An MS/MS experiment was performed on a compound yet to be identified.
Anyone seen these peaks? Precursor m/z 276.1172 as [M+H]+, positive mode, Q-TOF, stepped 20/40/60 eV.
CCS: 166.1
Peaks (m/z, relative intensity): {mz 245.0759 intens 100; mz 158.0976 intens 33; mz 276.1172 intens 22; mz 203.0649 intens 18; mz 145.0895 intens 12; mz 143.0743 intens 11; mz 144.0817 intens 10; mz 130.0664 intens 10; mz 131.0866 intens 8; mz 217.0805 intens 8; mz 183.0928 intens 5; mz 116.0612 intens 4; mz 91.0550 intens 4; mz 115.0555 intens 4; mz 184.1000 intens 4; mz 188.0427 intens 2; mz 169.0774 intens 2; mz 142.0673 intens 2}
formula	C14H17N3OS
smiles	CNC(=O)CSc1nccn1-c1cc(C)cc(C)c1
